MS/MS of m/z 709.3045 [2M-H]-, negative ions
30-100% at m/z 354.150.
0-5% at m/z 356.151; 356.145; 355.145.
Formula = C16H25N3O4S
Instrument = Bruker timsTOF Pro 2
Collision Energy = 20 eV
Ccs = 261.6
